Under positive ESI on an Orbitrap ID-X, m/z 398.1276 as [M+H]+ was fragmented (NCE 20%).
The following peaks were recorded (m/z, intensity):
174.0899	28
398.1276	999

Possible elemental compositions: C19H19N5O3S (-1.4 ppm), C13H22Cl2FN7O2 (+1.8 ppm), C21H20ClN3O3 (+2.5 ppm), C19H17ClFN7 (-3.7 ppm); 75 CHNOPSFCl formulas within 5 ppm. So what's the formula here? C19H19N5O3S. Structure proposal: Cn1cnnc1-c1ccc(NS(=O)(=O)c2ccc(N3CCCC3=O)cc2)cc1.
